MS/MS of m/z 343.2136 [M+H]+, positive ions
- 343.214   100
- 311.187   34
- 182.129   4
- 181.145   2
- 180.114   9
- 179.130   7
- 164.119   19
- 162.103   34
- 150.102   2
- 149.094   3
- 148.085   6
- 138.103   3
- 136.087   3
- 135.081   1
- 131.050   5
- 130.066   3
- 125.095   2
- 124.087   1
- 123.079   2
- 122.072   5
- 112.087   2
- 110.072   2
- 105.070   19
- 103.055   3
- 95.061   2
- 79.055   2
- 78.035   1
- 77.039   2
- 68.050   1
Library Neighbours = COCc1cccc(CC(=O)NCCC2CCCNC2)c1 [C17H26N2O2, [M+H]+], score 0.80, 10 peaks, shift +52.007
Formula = C19H26N4O2
Diagnostic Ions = 77.039 = phenyl
Smiles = C1C(NC(=O)Cc2cccc(COC)c2)CCc2nc(C(C)C)nn21
Instrument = Bruker timsTOF Pro 2
Collision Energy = stepped 20/40/60 eV
Ccs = 173.2
